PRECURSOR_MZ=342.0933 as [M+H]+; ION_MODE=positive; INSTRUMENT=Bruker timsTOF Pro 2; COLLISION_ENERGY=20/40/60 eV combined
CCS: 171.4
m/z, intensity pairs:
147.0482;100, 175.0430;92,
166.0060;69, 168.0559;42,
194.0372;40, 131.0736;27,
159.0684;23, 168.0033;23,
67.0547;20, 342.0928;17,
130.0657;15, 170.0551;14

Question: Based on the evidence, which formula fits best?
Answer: C16H20ClNO3S
Question: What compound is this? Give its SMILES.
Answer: C1CC1(CC(=O)N1CCCc2cccc(Cl)c21)CS(C)(=O)=O
